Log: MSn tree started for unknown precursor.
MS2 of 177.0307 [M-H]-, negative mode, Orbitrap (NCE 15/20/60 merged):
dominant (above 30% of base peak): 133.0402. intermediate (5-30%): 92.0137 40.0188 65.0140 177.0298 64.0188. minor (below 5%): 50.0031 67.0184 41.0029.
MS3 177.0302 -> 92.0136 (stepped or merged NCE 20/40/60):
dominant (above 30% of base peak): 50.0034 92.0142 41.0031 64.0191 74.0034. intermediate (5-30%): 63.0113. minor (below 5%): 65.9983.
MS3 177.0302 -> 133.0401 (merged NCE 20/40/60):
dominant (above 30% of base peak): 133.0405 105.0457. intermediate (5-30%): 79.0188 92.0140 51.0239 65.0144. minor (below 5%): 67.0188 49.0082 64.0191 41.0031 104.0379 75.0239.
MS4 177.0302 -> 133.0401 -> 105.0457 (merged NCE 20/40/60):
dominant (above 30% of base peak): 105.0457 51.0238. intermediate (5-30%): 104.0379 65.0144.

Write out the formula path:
C8H5N2O3- -(CO2)-> C7H5N2O- -(CO)-> C6H5N2-
Question: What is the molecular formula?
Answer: C8H6N2O3
Question: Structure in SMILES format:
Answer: O=C(O)c1cc(-c2ccco2)[nH]n1
